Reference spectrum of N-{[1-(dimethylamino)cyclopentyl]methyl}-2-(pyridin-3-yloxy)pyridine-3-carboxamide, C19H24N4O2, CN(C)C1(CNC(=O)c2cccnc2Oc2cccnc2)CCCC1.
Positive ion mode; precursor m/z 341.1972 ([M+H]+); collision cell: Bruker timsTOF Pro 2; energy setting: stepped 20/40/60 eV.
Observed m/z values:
Peak: 78.0338 / 3 C5H4N+
Peak: 79.0543 / 4 C6H7+
Peak: 81.0700 / 6 C6H9+
Peak: 95.0605 / 2 C5H7N2+
Peak: 116.0497 / 6
Peak: 122.0239 / 3 C6H4NO2+
Peak: 143.0605 / 5 C9H7N2+
Peak: 171.0557 / 9 C10H7N2O+
Peak: 199.0509 / 100 C11H7N2O2+
Peak: 201.0626 / 3
Peak: 216.0769 / 8 C11H10N3O2+
Peak: 296.1397 / 71 C17H18N3O2+
Peak: 341.1976 / 34 C19H25N4O2+
CCS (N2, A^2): 186.6
